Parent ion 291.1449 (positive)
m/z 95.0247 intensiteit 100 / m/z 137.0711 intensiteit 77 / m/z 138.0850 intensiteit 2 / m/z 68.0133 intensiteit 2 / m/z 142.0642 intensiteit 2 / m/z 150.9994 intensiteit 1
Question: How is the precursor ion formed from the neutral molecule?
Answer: [M+H]+
Question: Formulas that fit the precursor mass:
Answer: C12H20F2N4S (-0.2 ppm), C14H18N4O3 (-0.9 ppm), C10H22F3N2O2P (+1.8 ppm), C12H15FN8 (-9.5 ppm); 20 CHNOPSFCl formulas within 10 ppm
Question: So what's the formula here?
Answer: C14H18N4O3
Question: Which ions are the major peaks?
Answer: 137.0711 C7H9N2O+; 95.0247 C4H3N2O+
Question: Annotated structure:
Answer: CCCn1cc(C(=O)N(C2CC2)C2CC(=O)NC2=O)cn1
Question: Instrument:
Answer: Bruker timsTOF Pro 2
Question: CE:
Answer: 40 eV
Question: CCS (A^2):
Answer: 166.7
